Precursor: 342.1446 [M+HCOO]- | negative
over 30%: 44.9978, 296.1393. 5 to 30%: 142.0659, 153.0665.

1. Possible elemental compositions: C10H16FN9O (+0.7 ppm), C12H20ClN7 (-1.6 ppm), C9H23N5O4S (-2.3 ppm), C14H23ClF3N (-2.4 ppm), C17H19N3O2 (-4.5 ppm); 12 CHNOPSFCl formulas within 5 ppm
2. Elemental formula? C17H19N3O2
3. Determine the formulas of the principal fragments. 296.1393 C17H18N3O2-; 153.0665 C7H9N2O2-; 142.0659 C10H8N-
4. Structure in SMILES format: O=C(NCC(=O)N1CCCC1)Nc1ccc2ccccc2c1
5. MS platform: Orbitrap ID-X
6. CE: NCE 15
